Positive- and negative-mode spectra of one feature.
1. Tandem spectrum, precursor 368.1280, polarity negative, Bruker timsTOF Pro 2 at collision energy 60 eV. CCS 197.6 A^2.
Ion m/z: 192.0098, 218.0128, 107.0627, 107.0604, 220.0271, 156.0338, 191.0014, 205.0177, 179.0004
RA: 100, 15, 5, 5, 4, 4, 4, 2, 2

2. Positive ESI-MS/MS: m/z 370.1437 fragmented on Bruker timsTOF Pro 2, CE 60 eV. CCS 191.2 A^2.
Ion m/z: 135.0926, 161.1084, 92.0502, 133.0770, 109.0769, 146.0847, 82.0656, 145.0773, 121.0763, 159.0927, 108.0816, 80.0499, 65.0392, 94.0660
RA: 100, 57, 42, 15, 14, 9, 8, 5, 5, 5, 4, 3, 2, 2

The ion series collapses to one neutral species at 369.1353 from 368.1280 as [M-H]-; 369.1364 from 370.1437 as [M+H]+.
Question: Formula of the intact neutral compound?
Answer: C19H20ClN5O
Question: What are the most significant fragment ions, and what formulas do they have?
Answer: from the [M+H]+ precursor, 146.0847 C9H10N2+; 121.0763 C7H9N2+; 109.0769 C6H9N2+; 92.0502 C6H6N+; 82.0656 C5H8N+
Question: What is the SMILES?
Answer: Cc1ccnc(N2CCN(Cc3nc4ccc(Cl)cc4c(=O)[nH]3)CC2)c1
